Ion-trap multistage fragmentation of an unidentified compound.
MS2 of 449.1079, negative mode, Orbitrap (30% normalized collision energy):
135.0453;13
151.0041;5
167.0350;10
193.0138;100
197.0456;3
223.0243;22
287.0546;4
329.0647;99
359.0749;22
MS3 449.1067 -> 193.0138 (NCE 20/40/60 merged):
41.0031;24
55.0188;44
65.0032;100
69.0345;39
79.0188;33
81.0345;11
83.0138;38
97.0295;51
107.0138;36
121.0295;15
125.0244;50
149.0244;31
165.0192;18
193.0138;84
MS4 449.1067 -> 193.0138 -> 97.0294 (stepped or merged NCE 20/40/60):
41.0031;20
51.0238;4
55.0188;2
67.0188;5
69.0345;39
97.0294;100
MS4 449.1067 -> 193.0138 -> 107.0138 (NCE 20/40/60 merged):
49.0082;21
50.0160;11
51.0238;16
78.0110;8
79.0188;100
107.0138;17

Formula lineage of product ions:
C21H21O11- -(C12H16O6)-> C9H5O5- -(C4O3)-> C5H5O2-
C21H21O11- -(C12H16O6)-> C9H5O5- -(C3H2O3)-> C6H3O2-
adduct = [M-H]-
formula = C21H22O11
np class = Shikimates and Phenylpropanoids; Flavonoids; Flavanones
smiles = O=C1CC(c2ccc(O)c(O)c2)Oc2cc(O)c(C3OC(CO)C(O)C(O)C3O)c(O)c21
name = 2-(3,4-dihydroxyphenyl)-5,7-dihydroxy-6-[3,4,5-trihydroxy-6-(hydroxymethyl)oxan-2-yl]-2,3-dihydrochromen-4-one
